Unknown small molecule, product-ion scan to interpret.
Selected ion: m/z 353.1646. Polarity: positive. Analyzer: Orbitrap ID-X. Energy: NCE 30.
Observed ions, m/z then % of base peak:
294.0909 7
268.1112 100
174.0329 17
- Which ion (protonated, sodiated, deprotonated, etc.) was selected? [M+H]+
- Elemental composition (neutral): C16H24N4O3S
- Give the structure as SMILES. CC(C)NC(=O)NS(=O)(=O)c1cnccc1NC1CC2CCC1C2
